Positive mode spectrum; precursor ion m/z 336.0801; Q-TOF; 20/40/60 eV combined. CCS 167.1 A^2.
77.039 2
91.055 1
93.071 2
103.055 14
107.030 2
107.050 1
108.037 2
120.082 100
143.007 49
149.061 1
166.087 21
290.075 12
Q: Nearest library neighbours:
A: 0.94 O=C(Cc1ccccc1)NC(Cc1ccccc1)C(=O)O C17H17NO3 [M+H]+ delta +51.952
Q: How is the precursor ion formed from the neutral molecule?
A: [M+H]+
Q: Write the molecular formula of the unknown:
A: C17H15ClFNO3
Q: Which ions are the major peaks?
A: 290.075 C16H14ClFNO+, 143.007 C7H5ClF+
Q: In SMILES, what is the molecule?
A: O=C(Cc1c(F)cccc1Cl)NC(Cc1ccccc1)C(=O)O
